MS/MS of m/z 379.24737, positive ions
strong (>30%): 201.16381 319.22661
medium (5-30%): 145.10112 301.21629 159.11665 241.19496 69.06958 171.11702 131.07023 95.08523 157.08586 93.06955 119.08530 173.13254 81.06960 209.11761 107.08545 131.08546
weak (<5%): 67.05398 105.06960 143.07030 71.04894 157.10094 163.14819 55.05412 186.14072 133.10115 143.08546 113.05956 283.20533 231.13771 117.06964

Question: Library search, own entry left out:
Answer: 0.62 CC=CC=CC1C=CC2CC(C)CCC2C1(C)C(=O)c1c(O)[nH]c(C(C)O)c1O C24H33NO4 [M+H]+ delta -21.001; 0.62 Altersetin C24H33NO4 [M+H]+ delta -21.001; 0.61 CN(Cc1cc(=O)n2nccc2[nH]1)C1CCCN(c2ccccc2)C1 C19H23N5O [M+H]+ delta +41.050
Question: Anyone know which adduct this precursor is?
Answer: [M+H]+
Question: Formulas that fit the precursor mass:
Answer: C16H35N4O4P (+1.3 ppm), C22H34O5 (-1.4 ppm), C13H28F2N10O (-3.9 ppm), C15H31F5N4O (-4.5 ppm); 14 CHNOPSFCl formulas within 5 ppm
Question: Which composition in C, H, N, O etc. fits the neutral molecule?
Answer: C22H34O5
Question: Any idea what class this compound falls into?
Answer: Prenol lipids / Diterpenoids
Question: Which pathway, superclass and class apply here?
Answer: Terpenoids; Diterpenoids
Question: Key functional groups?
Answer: carboxylic acid, ester
Question: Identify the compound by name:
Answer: 17-Acetoxygrindelic acid
Question: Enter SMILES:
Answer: CC(=O)OCC1=CCC2C(C)(C)CCCC2(C)C12CCC(C)(CC(=O)O)O2
Question: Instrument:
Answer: Orbitrap ID-X
Question: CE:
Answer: NCE 15/20/60 merged
